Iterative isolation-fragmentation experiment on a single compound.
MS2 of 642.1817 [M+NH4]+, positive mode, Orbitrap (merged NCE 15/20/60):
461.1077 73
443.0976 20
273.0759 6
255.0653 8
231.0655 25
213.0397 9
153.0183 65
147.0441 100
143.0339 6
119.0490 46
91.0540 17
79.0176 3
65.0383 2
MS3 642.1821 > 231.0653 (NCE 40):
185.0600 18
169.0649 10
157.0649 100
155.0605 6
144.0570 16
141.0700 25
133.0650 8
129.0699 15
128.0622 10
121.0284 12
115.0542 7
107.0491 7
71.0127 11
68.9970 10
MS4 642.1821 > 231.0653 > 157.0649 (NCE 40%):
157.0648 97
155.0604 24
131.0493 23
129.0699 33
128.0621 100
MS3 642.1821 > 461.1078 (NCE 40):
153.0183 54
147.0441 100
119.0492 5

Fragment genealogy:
C31H32NO14+ -(C18H21NO10)-> C13H11O4+ -(C2H2O3)-> C11H9O+
C31H32NO14+ -(C9H11NO3)-> C22H21O11+
FORMULA	C31H28O14
SMILES	c1(O)cc(C(=O)OC2OC(COC(=O)C=Cc3ccc(O)cc3)C(O)C(O)C2OC(=O)C=Cc2ccc(O)cc2)cc(O)c1O
